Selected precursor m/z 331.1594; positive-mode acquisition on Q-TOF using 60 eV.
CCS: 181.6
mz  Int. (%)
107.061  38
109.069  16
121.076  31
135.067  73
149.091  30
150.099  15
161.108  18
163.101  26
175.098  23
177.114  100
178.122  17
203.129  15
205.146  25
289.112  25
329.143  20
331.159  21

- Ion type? [M+H]+
- Based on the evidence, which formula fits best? C17H22N4OS
- What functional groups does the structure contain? aniline nitrogen; morpholine; pyrrolidine; thiophene; pyrimidine
- SMILES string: CC1CN(c2cc(N3CCCC3)ncn2)CC(c2ccsc2)O1
